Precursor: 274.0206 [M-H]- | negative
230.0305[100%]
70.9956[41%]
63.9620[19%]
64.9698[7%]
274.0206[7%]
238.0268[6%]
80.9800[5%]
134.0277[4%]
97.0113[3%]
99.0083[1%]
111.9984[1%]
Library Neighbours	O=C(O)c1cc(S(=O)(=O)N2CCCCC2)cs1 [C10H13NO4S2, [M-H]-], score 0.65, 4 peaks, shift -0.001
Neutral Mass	275.0286
Formula	C10H13NO4S2
Precursor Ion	C10H12NO4S2-
Fragments	230.0305 C9H12NO2S2-, 134.0277 C4H8NO2S-, 97.0113 C5H5S-, 80.9800 C4HS-, 64.9698 HO2S-, 63.9620 O2S-
Groups	carboxylic acid, sulfonamide, pyrrolidine, thiophene
Smiles	Cc1cc(S(=O)(=O)N2CCCC2)sc1C(=O)O
Instrument	Orbitrap ID-X
Collision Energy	NCE 15/20/60 merged
